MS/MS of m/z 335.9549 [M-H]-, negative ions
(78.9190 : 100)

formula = C10H12BrNO5S
precursor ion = C10H11BrNO5S-
groups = carboxylic acid; sulfonamide; piperidine; furan; aryl bromide
smiles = O=C(O)C1CCN(S(=O)(=O)c2ccc(Br)o2)CC1
instrument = Bruker timsTOF Pro 2
collision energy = 60 eV
ccs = 166.0
